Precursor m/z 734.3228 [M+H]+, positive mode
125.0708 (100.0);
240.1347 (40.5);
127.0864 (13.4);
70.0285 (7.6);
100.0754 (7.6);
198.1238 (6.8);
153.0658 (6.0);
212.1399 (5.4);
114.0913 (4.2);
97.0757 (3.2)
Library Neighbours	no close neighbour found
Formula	C40H49Cl2N5O4
Fragments	240.1347 C11H18N3O3+, 127.0864 C6H11N2O+, 125.0708 C6H9N2O+
Diagnostic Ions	100.0754 = methylene-morpholinium
Rdbe	18
Class	Stilbenes
Smiles	CCOc1cc(C(C)(C)C)ccc1C1=NC(C)(c2ccc(Cl)cc2)C(C)(c2ccc(Cl)cc2)N1C(=O)N1CCN(CC(=O)N2CCOCC2)CC1
Instrument	Orbitrap ID-X
Collision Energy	NCE 45%
